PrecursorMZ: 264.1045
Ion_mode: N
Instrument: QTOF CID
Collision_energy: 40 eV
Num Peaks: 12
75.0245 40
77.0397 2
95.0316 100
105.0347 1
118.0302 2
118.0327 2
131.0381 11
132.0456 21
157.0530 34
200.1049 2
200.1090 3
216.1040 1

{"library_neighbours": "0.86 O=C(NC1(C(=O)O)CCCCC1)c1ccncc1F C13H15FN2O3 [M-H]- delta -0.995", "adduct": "[M-H]-", "neutral_mass": "265.1114", "candidate_formulas": "C7H16FN7OS (-1.2 ppm), C14H16FNO3 (+1.3 ppm), C12H18F3NS (+2.2 ppm), C9H17ClFN5O (+4.6 ppm), C7H13F2N7O2 (+7.2 ppm); 17 CHNOPSFCl formulas within 10 ppm", "formula": "C14H16FNO3", "fragments": "157.0530 C10H7NO-, 95.0316 C6H4F-, 75.0245 C6H3-", "smiles": "O=C(NC1(C(=O)O)CCCCC1)c1ccccc1F"}
